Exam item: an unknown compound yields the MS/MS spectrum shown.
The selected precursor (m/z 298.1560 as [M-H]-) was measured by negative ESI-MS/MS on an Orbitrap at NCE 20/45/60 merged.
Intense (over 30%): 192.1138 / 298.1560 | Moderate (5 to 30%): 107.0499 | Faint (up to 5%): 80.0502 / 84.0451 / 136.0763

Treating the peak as [M-H]- leaves a neutral of 298.1560 + 1.0073 = 299.1633 Da.
With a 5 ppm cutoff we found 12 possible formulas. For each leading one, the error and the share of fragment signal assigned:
C17H21N3O2 -0.3 ppm, 100%
C14H22FN3O3 -4.2 ppm, 100%
C10H18FN9O +4.8 ppm, 100%
Equal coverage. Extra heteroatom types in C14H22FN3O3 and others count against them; C17H21N3O2 stands (-0.3 ppm, RDBE 9).
Peak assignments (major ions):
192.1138 C10H14N3O-, loss of C7H6O
136.0763 C8H10NO-, loss of C9H10N2O
107.0499 C7H7O-, loss of C10H13N3O
84.0451 C4H6NO-, loss of C13H14N2O
Cleavage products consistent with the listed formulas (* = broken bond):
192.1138 *N(C)C(=O)C1CCc2cnn(C)c2C1
136.0763 *N(C)Cc1cccc(O)c1
107.0499 *Cc1cccc(O)c1
Answer: C17H21N3O2, CN(Cc1cccc(O)c1)C(=O)C1CCc2cnn(C)c2C1
